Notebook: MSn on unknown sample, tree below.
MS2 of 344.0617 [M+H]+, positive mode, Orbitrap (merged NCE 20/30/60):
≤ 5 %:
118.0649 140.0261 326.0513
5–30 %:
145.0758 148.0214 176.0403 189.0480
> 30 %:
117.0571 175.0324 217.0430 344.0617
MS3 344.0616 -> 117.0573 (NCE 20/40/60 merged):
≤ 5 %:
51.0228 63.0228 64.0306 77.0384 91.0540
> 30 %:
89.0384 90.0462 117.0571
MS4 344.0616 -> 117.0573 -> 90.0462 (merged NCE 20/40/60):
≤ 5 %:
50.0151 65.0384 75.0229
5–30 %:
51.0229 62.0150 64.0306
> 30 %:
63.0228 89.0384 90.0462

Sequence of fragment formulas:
C17H15ClN3OS+ -(C9H8ClN2OS)-> C8H7N+ -(CHN)-> C7H6+
Formula	C17H14ClN3OS
Smiles	c1ccc(-c2cnc(SCC(=O)Nc3cccc(Cl)c3)[nH]2)cc1
